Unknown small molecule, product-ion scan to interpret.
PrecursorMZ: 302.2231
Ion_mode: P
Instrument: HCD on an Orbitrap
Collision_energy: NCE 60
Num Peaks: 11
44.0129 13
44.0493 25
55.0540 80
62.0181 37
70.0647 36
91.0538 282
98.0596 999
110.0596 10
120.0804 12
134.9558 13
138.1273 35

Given [M+H]+, one obtains M = 302.2231 - 1.0073 = 301.2158 Da.
5 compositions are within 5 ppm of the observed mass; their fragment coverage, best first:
C18H27N3O +1.4 ppm, 97%
C15H28FN3O2 -2.4 ppm, 78%
C16H32NO2P -4.1 ppm, 78%
C17H32ClNO -4.7 ppm, 77%
C8H25F2N9O +2.7 ppm, 2%
Assigned: C18H27N3O; ppm error +1.4; rings + double bonds 7.
So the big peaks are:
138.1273 C9H16N+, loss of C9H12N2O
98.0596 C5H8NO+, loss of C13H20N2
91.0538 C7H7+, loss of C11H21N3O; benzyl/tropylium
70.0647 C4H8N+, loss of C14H20N2O
55.0540 C4H7+, loss of C14H21N3O
Observed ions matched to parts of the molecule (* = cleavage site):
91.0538 *Cc1ccccc1
Best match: NC(=O)C1(N2CCCCC2)CCN(Cc2ccccc2)CC1 [C18H27N3O]
